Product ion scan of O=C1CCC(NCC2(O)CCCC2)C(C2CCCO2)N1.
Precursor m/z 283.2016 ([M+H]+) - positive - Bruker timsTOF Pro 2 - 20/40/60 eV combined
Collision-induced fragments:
81.0703=16 [C6H9+] 84.0448=39 [C4H6NO+] 98.0608=17 [C5H8NO+] 166.0866=17 [C9H12NO2+] 166.1236=63 [C10H16NO+] 185.1293=48 [C9H17N2O2+] 265.1916=100 [C15H25N2O2+] 283.2019=21 [C15H27N2O3+]
Ion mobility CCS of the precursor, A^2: 169.3
